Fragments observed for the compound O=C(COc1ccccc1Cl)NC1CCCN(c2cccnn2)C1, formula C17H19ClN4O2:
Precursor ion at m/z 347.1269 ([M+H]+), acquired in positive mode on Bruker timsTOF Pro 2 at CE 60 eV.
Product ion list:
strong (>30%): 81.045 108.056 120.056 134.071 160.088 162.103
medium (5-30%): 82.066 107.061 111.000 122.072 133.063 133.101
Ion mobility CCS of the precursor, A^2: 177.2
